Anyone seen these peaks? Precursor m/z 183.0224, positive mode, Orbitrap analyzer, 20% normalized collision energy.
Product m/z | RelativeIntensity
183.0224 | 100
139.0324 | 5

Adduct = [M+H]+
Formula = C7H6N2O2S
Smiles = Cc1c(C(=O)O)sc2nccn12
